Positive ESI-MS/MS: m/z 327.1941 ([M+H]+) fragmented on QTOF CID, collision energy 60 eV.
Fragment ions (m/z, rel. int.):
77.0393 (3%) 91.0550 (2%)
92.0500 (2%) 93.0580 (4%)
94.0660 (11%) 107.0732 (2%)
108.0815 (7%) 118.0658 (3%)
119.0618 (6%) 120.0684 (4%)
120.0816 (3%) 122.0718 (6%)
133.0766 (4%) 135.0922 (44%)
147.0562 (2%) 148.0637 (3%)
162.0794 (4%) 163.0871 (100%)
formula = C17H22N6O
fragments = 163.0871 C9H11N2O+; 135.0922 C8H11N2+; 122.0718 C6H8N3+; 119.0618 C7H7N2+; 108.0815 C7H10N+
smiles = N1(c2ncccn2)CCN(C(=O)Nc2c(C)cc(C)nc2C)CC1
